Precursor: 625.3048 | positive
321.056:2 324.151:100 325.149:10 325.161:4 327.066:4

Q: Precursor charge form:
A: [2M+Na]+
Q: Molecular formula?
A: C17H20FN3O
Q: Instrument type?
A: Bruker timsTOF Pro 2
Q: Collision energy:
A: 40 eV
Q: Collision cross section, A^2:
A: 237.9
